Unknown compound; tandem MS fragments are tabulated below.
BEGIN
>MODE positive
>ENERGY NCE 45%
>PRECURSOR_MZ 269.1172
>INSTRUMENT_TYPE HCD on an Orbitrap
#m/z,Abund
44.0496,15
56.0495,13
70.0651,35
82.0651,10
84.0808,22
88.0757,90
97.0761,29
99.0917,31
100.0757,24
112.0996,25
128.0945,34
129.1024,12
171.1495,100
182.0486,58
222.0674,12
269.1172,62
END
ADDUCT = [M+H]+
FORMULA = C9H20N2O5S
CLASS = Piperazines
GROUPS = alcohol, tertiary amine, sulfonic acid, piperazine
SMILES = C1CN(CC(O)CS(=O)(=O)O)CCN1CCO
NAME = HEPPSO
